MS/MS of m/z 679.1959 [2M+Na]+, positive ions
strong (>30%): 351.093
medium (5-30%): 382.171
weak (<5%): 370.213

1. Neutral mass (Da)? 328.1035
2. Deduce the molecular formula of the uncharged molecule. C15H15F3N2O3
3. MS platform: Bruker timsTOF Pro 2
4. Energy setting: 40 eV
5. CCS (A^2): 248.2
